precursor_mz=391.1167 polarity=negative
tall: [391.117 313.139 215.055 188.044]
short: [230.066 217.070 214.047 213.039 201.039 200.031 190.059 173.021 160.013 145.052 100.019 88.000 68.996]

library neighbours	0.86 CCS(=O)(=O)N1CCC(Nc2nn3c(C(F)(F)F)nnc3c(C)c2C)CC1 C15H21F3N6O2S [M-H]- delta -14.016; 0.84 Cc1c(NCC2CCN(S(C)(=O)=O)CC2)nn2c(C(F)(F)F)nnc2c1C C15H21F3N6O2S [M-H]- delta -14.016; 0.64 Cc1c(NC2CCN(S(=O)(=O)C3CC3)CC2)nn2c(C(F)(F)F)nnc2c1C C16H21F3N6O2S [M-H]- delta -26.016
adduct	[M-H]-
candidate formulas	C14H19F3N6O2S (-0.6 ppm), C16H25O9P (+0.9 ppm), C16H22F6O2S (-1.3 ppm); 81 CHNOPSFCl formulas within 5 ppm
formula	C14H19F3N6O2S
smiles	Cc1c(NCC2CCCN2S(C)(=O)=O)nn2c(C(F)(F)F)nnc2c1C
instrument	Orbitrap ID-X, MSn scans merged into one pseudo-MS2
collision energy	stepped or merged NCE 20/30/40/60
